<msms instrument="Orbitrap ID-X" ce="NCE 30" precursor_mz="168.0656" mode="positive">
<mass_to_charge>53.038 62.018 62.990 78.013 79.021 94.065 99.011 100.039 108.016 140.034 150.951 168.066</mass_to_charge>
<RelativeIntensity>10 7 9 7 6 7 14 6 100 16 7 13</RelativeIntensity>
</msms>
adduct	[M+H]+
formula	C8H9NO3
